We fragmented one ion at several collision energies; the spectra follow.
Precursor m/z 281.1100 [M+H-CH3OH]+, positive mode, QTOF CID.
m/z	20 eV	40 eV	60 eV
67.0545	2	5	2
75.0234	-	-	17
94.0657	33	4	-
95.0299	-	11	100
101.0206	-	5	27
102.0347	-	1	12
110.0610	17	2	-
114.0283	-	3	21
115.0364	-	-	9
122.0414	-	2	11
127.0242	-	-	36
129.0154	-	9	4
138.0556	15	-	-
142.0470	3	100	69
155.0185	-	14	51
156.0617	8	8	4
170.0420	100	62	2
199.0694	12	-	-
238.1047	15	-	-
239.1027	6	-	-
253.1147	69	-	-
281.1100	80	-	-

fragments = 253.1147 C13H15F2N2O+, 238.1047 C13H14F2NO+, 170.0420 C8H6F2NO+, 155.0185 C7H3F2NO+, 142.0470 C7H6F2N+, 138.0556 C7H8NO2+, 127.0242 C6H3F2N+, 114.0283 C6H4F2+
formula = C15H18F2N2O3
smiles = COC(=O)N1CCCC(C(=O)N(C)c2cc(F)ccc2F)C1
